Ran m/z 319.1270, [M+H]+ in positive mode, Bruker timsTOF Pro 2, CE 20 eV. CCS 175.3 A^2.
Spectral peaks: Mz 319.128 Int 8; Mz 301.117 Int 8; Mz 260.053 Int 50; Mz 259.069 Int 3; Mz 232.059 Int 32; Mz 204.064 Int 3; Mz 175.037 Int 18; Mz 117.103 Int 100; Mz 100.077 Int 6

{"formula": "C14H17F3N2O3", "smiles": "CC(C)NC(=O)CNC(=O)Cc1ccc(OC(F)(F)F)cc1"}
